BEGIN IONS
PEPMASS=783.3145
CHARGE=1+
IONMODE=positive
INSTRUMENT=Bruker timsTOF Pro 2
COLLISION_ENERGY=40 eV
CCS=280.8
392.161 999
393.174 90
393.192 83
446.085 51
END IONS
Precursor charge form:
[2M+H]+
So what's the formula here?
C22H21N3O4
Annotate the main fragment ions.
392.161 C22H22N3O4+
